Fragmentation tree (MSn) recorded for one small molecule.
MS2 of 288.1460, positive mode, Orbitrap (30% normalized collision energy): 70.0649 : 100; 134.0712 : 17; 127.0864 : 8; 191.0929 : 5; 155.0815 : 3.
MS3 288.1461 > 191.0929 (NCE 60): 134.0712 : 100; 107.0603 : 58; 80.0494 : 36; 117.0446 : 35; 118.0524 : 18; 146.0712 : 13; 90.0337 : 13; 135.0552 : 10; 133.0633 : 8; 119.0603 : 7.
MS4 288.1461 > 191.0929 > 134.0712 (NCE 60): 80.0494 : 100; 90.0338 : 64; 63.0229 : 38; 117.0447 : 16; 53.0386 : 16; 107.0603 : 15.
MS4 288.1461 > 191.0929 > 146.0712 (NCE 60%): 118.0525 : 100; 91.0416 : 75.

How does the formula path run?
C14H18N5O2+ -(C5H7NO)-> C9H11N4O+ -(C2H3NO)-> C7H8N3+
C14H18N5O2+ -(C5H7NO)-> C9H11N4O+ -(CH3NO)-> C8H8N3+
Ion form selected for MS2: [M+H]+. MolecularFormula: C14H17N5O2. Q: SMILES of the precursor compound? O=C(CNC(=O)C1CCCN1)Nc1ccc2cn[nH]c2c1.
